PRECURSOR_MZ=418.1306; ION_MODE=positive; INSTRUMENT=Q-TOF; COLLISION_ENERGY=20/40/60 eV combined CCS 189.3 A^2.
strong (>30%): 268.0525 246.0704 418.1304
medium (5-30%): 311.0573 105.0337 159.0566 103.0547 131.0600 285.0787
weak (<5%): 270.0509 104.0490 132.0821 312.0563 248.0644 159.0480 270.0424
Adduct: [M+Na]+
Formula: C20H21N5O2S
Smiles: C(Sc1nnc(-c2ccccc2)n1CC)C(=O)NC(=O)NCc1ccccc1
Name: 1-benzyl-3-{2-[(4-ethyl-5-phenyl-4H-1,2,4-triazol-3-yl)sulfanyl]acetyl}urea
